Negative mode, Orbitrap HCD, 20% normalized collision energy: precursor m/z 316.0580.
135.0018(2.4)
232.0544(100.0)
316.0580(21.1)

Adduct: [M-H]-
Neutral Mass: 317.0657
Formula: C15H15N3OS2
Fragments: 232.0544 C11H10N3OS-
Rdbe: 10
Smiles: OC(CNc1nc2cnccc2s1)(c1cccs1)C1CC1
